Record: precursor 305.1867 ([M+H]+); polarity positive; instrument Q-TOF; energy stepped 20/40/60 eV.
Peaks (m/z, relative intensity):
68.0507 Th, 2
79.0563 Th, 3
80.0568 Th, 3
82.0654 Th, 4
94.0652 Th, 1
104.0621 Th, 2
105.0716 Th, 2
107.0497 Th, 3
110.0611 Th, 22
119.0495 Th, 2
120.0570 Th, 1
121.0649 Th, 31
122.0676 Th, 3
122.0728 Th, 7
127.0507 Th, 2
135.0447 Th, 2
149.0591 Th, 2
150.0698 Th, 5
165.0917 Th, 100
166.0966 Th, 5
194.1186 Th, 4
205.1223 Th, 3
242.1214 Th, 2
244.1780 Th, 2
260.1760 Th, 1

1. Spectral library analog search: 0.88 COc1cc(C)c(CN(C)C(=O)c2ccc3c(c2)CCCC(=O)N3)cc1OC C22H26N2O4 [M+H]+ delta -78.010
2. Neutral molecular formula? C17H24N2O3
3. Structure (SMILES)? COc1cc(C)c(CN(C)Cc2c(C)noc2C)cc1OC
